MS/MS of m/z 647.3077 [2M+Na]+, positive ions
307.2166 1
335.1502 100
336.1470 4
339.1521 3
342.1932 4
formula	C17H20N4O2
instrument	Bruker timsTOF Pro 2
collision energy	20 eV
ccs	258.8
